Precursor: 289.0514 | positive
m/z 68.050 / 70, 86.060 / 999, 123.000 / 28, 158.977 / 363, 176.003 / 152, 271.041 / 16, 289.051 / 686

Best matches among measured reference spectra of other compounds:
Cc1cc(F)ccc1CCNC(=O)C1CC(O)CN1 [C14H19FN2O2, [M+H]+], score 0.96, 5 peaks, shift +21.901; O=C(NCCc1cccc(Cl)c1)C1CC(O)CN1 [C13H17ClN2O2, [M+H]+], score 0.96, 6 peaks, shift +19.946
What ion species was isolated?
[M+H]+
From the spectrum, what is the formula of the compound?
C12H14Cl2N2O2
Proposed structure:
N1CC(O)CC1C(=O)NCc1c(Cl)cccc1Cl
Which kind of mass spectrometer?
Bruker timsTOF Pro 2
CE:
20/40/60 eV combined
Collision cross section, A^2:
166.9
